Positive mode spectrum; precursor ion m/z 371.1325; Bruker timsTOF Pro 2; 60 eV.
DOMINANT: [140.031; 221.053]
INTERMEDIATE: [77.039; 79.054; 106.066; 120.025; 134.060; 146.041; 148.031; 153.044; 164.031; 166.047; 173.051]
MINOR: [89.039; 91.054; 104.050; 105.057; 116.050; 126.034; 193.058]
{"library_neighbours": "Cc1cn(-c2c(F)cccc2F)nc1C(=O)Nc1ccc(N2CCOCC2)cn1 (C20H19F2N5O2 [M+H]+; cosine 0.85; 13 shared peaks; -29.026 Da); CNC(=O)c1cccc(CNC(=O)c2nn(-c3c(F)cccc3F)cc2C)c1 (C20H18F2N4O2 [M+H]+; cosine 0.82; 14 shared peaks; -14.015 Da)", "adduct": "[M+H]+", "candidate_formulas": "C13H22Cl2F2N6 (+0.3 ppm), C19H16F2N4O2 (+2.9 ppm), C14H17ClF2N8 (+5.3 ppm); 116 CHNOPSFCl formulas within 10 ppm", "formula": "C19H16F2N4O2", "smiles": "Cc1cn(-c2c(F)cccc2F)nc1C(=O)NCc1cccc(C(N)=O)c1"}
